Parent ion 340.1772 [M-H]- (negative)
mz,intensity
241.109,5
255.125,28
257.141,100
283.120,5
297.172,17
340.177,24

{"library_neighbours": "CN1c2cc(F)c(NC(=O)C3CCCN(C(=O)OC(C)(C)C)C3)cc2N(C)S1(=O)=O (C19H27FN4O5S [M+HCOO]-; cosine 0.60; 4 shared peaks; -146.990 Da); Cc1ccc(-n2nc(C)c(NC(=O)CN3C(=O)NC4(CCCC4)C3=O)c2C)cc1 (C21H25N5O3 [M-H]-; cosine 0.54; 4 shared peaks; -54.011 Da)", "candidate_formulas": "C17H27NO6 (+1.9 ppm), C18H23N5O2 (-2.0 ppm), C15H29F2NO3S (+2.5 ppm); 17 CHNOPSFCl formulas within 5 ppm", "formula": "C18H23N5O2", "smiles": "CNCc1c(C)cc(C(=O)Nc2cn[nH]c2C(=O)NC2CC2)cc1C", "instrument": "Orbitrap ID-X", "collision_energy": "30% (normalized)"}
